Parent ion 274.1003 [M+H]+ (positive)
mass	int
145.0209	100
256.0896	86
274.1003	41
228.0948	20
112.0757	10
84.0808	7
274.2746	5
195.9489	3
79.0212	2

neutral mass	273.0925
formula	C11H13F2N3O3
diagnostic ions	84.0808 = tetrahydropyridinium (piperidine type)
groups	carboxylic acid, amide, piperidine, pyrazole
smiles	O=C(O)C1CCCN(C(=O)c2cnn(C(F)F)c2)C1
instrument	Orbitrap ID-X
collision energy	NCE 20
